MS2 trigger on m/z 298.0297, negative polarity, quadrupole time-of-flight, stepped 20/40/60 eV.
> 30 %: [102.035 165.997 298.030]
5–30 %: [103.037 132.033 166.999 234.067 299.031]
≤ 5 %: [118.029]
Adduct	[M-H]-
Neutral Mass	299.0365
Candidate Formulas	C14H9N3O3S (+1.7 ppm), C6H13F3NO7P (-4.0 ppm), C13H14ClNO3S (-4.4 ppm), C10H9N3O8 (-6.6 ppm), C14H6FN3O4 (+9.2 ppm); 57 CHNOPSFCl formulas within 10 ppm
Formula	C14H9N3O3S
Groups	nitrile; sulfonamide; benzene ring
Name	N-(1,2-benzoxazol-3-yl)-3-cyanobenzene-1-sulfonamide
Smiles	N#Cc1cccc(S(=O)(=O)Nc2noc3ccccc23)c1
